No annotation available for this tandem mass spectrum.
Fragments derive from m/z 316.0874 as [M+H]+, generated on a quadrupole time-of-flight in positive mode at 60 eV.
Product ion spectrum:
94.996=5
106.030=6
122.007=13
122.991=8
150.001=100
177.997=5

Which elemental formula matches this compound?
C14H13N5O2S
Please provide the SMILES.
Cc1nnc2n1CCN(C(=O)c1cnc(-c3ccco3)s1)C2
What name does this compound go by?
2-(furan-2-yl)-5-{3-methyl-5H,6H,7H,8H-[1,2,4]triazolo[4,3-a]pyrazine-7-carbonyl}-1,3-thiazole
